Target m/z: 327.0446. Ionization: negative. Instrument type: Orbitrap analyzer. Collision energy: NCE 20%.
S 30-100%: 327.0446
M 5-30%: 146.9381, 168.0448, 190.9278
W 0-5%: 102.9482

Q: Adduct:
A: [M-H]-
Q: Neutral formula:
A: C16H12N2O4S
Q: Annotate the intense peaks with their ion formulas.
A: 168.0448 C11H6NO-
Q: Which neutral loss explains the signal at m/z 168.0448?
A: C5H5NO3S
Q: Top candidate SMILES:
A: O=C1Nc2ccc(S(=O)(=O)NCc3ccco3)c3cccc1c23
